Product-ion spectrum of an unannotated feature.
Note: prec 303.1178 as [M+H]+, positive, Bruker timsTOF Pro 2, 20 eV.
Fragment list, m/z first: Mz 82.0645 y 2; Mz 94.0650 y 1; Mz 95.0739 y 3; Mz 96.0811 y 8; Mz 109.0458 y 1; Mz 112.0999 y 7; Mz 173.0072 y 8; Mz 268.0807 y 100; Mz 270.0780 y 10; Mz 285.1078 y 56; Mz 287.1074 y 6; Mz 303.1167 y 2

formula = C13H19FN2O3S
smiles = Cc1cc(F)ccc1S(=O)(=O)N1CCC(O)(CN)CC1
